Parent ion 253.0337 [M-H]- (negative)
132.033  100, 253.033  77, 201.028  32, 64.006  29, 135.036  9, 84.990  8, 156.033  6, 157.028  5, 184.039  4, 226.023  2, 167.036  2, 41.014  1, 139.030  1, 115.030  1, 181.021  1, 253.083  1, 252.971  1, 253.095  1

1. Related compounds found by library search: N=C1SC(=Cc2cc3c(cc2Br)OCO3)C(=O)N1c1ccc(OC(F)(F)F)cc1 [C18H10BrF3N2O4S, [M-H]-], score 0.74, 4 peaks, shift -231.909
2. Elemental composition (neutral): C10H5F3N4O
3. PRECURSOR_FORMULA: C10H4F3N4O-
4. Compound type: Benzene and substituted derivatives / Phenylhydrazines
5. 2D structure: C(#N)C(C#N)=NNc1ccc(OC(F)(F)F)cc1
6. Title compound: FCCP
7. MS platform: Orbitrap ID-X, MSn scans merged into one pseudo-MS2
8. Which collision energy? merged NCE 20/40/45/60
